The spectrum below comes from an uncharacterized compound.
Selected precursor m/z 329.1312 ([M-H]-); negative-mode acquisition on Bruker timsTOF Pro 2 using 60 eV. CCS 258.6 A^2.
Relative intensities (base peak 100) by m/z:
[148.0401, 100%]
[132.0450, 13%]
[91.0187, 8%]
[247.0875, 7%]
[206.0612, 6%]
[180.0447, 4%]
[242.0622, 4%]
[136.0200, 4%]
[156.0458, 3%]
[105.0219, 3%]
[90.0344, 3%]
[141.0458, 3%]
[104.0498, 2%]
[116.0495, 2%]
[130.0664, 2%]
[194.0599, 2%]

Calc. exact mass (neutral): 330.1380. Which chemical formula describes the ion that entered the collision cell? C18H18FN2O3-. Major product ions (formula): 148.0401 C8H6NO2-, 132.0450 C8H6NO-, 91.0187 C6H3O-. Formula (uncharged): C18H19FN2O3. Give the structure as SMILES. N1(c2ccc(C(=O)Nc3cc(C)ccc3O)cc2F)CCOCC1.
